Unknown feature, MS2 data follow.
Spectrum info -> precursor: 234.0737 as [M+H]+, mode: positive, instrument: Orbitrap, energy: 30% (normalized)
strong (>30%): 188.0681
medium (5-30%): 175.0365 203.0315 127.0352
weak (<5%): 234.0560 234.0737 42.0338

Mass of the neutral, [M+H]+ basis: 234.0737 - 1.0073 = 233.0664 Da
Tolerance 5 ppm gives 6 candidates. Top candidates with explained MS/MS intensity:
C10H10F3NO2 +0.3 ppm, 100%
C8H7N7O2 +1.3 ppm, 94%
C8H15N3OS2 +3.3 ppm, 28%
C5H11ClF3N5 +3.9 ppm, 28%
The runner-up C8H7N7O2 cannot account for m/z 127.0352, which C10H10F3NO2 explains as C7H5F2+.
Preferred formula C10H10F3NO2 -- +0.3 ppm, RDBE 5, strongest fragment support.
Fragment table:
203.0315 C9H6F3O2+, loss of methylamine (CH5N)
188.0681 C9H9F3N+, loss of formic acid (or H2O + CO) (CH2O2)
175.0365 C8H6F3O+, loss of C2H5NO
127.0352 C7H5F2+, loss of C3H6FNO2
With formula C10H10F3NO2, the structure that explains the spectrum is CNC(C(=O)O)c1ccc(C(F)(F)F)cc1.
